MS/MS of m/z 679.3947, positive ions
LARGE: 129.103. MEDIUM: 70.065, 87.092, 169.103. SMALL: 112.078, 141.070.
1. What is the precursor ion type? [2M+H]+
2. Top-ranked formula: C20H25N3O2
3. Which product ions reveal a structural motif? 70.065 = pyrrolinium (proline/pyrrolidine immonium)
4. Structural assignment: C(C)(=O)N1CCC(NC(=O)NC(C)Cc2ccc3ccccc3c2)C1
5. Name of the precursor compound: 3-(1-acetylpyrrolidin-3-yl)-1-[1-(naphthalen-2-yl)propan-2-yl]urea
6. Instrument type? Bruker timsTOF Pro 2
7. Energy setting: 60 eV
8. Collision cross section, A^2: 248.2
